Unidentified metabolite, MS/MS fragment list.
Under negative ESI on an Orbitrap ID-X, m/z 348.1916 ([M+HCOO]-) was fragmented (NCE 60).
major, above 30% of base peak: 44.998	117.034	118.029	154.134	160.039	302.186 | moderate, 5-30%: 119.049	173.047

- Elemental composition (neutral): C17H25N3O2
- SMILES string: CN(C)CCCNCCCNc1cc(=O)oc2ccccc12
